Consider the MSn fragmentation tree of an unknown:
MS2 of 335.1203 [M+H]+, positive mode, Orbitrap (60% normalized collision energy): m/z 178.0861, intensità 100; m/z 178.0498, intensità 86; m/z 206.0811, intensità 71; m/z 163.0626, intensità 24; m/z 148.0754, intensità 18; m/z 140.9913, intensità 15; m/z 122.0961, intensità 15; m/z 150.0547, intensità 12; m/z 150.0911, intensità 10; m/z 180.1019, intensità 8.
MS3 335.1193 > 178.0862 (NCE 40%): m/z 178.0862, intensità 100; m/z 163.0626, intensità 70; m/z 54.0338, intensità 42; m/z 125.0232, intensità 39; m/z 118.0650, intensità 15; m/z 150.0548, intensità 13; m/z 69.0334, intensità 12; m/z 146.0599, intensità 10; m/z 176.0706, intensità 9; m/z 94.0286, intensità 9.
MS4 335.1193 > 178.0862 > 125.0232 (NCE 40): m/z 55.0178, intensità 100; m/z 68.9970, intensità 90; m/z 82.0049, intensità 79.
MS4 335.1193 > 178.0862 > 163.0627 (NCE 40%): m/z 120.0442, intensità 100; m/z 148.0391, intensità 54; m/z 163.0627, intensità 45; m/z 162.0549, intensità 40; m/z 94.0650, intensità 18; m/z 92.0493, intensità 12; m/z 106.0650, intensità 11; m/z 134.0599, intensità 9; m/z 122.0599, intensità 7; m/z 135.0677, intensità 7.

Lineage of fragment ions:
C17H17F2N2O3+ -(C7H5F2NO)-> C10H12NO2+ -(CH3)-> C9H9NO2+
Which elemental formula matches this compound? C17H16F2N2O3. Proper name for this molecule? N-(3,5-difluorophenyl)-8-methoxy-6-oxo-2,3,4,6-tetrahydro-1H-quinolizine-9-carboxamide. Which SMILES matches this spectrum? COc1cc(=O)n2c(c1C(=O)Nc1cc(F)cc(F)c1)CCCC2.
